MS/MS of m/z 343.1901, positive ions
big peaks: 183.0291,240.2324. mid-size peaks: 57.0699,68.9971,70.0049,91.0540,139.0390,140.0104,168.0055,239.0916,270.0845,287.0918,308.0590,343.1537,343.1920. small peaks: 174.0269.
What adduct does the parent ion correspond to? [M+H]+
Formulas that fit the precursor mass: C11H24F2N6O4 (+0.3 ppm), C21H26O4 (-0.8 ppm), C14H32ClN2O3P (-3.2 ppm), C16H29F3O2S (-3.5 ppm), C14H23F5N4 (-4.3 ppm); 22 CHNOPSFCl formulas within 5 ppm
Empirical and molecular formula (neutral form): C21H26O4
Main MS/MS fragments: 139.0390 C7H7O3+; 91.0540 C7H7+; 57.0699 C4H9+
Can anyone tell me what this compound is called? 9-phenyl-1-(2,4,6-trihydroxyphenyl)nonan-1-one
SMILES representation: O=C(CCCCCCCCc1ccccc1)c1c(O)cc(O)cc1O
Name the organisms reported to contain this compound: Knema austrosiamensis, Horsfieldia glabra
Instrument: Orbitrap ID-X, MSn scans merged into one pseudo-MS2
Which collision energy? NCE 20/30/40/60 merged
